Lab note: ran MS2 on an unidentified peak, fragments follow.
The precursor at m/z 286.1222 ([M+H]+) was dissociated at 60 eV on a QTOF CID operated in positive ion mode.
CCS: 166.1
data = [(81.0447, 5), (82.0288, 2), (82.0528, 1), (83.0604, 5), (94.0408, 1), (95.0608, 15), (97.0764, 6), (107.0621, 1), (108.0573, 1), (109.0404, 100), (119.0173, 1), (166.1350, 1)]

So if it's [M+H]+, the molecule itself is 286.1222 - 1.0073 = 285.1149 Da.
formula_candidates=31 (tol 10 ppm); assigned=C12H19N3O3S; error=+0.7 ppm; rdbe=5
Breaking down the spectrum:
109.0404 C5H5N2O+, loss of C7H15NO2S
83.0604 C4H7N2+, loss of C8H13NO3S
81.0447 C4H5N2+, loss of C8H15NO3S
Interpreted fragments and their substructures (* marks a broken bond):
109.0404 *C(=O)c1ccnn1C
83.0604 *c1ccnn1C
81.0447 *c1ccnn1C
This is N-(1,1-dioxo-1lambda6-thiolan-3-yl)-1-methyl-N-propyl-1H-pyrazole-5-carboxamide (C12H19N3O3S): CCCN(C(=O)c1ccnn1C)C1CCS(=O)(=O)C1
